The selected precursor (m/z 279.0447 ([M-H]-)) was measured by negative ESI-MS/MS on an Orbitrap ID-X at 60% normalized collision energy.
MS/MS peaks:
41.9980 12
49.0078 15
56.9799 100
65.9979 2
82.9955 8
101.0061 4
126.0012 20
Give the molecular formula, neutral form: C12H12N2O4S. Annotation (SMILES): Cc1noc(C)c1CNC(=O)c1ccc(C(=O)O)s1.
